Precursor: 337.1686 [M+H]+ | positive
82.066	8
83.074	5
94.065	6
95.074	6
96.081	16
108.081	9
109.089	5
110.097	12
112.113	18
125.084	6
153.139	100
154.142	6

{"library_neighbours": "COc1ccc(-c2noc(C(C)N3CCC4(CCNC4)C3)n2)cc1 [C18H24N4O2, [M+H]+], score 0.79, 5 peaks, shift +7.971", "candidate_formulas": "C11H25ClN8S (+0.5 ppm), C18H25ClN2O2 (+2.6 ppm), C14H29N2O3PS (-6.9 ppm), C15H25FO7 (+8.6 ppm), C8H20F4N8O2 (-9.6 ppm); 45 CHNOPSFCl formulas within 10 ppm", "formula": "C18H25ClN2O2", "name": "2-(2-chloro-6-methylphenoxy)-1-{8-methyl-2,8-diazaspiro[4.5]decan-2-yl}ethan-1-one", "smiles": "Cc1cccc(Cl)c1OCC(=O)N1CCC2(CCN(C)CC2)C1", "instrument": "Bruker timsTOF Pro 2", "collision_energy": "60 eV", "ccs": "179.2"}
